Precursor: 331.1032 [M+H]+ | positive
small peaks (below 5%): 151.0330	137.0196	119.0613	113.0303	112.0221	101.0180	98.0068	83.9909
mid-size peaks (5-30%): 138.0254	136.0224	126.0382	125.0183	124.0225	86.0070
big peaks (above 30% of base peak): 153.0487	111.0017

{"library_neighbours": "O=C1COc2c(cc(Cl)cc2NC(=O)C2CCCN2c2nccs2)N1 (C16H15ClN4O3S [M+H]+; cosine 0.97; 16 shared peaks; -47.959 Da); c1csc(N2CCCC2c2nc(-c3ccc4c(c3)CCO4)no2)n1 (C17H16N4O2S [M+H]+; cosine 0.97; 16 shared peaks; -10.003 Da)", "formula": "C16H15FN4OS", "groups": "benzene ring; pyrrolidine; thiazole; aryl fluoride", "smiles": "Fc1cccc(Cc2noc(C3CCCN3c3nccs3)n2)c1", "instrument": "Bruker timsTOF Pro 2", "collision_energy": "60 eV", "ccs": "168.1"}
